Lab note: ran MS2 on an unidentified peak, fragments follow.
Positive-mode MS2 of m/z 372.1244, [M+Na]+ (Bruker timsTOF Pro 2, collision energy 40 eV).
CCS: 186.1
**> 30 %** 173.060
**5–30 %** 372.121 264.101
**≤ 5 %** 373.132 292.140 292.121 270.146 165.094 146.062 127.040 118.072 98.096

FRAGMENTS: 173.060 C11H9O2+; 98.096 C6H12N+
FORMULA: C18H23NO4S
GROUPS: amide, sulfone, benzene ring, furan
SMILES: CCc1oc2ccccc2c1C(=O)N(C)C1CCCC1S(C)(=O)=O
